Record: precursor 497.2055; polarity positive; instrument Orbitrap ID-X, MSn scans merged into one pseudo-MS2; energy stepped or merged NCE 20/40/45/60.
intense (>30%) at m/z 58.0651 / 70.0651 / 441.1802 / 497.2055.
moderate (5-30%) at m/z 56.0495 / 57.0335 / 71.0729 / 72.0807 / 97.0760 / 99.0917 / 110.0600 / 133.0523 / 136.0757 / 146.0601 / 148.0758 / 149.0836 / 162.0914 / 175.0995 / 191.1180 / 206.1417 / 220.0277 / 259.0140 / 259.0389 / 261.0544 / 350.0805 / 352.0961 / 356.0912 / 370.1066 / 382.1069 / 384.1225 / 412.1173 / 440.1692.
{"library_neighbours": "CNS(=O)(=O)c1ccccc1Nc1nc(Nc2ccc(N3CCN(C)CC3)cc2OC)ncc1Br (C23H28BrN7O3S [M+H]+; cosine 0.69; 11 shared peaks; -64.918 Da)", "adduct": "[M+H]+", "neutral_mass": "496.1990", "formula": "C25H29ClN6O3", "smiles": "CN1CCN(c2ccc(Nc3ncc(Cl)c(Oc4cccc(NC(=O)CC)c4)n3)c(OC)c2)CC1"}
